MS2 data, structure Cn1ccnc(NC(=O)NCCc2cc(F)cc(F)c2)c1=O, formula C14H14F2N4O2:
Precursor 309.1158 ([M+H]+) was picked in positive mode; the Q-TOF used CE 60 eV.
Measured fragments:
intense (30-100%): [98.072 [C4H8N3+], 126.067 [C5H8N3O+]]
moderate (5-30%): [83.048, 94.040 [C4H4N3+], 101.039, 109.040, 111.043]
faint (0-5%): [81.046, 99.056, 121.045 [C8H6F+], 152.046 [C6H6N3O2+]]
